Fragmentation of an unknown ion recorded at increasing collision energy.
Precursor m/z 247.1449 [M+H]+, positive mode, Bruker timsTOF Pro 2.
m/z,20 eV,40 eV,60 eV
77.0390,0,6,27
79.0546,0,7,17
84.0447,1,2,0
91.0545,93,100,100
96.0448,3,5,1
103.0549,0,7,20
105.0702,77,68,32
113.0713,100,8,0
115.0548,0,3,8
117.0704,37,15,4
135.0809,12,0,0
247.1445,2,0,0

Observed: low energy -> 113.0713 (C5H9N2O+) base peak; high energy -> 91.0545 (C7H7+) base peak.
fragments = 135.0809 C9H11O+; 117.0704 C9H9+; 113.0713 C5H9N2O+; 105.0702 C8H9+; 103.0549 C8H7+; 91.0545 C7H7+; 79.0546 C6H7+; 77.0390 C6H5+
formula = C14H18N2O2
name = 3-{[(5-methyl-1,2-oxazol-3-yl)methyl]amino}-3-phenylpropan-1-ol
smiles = Cc1cc(CNC(CCO)c2ccccc2)no1
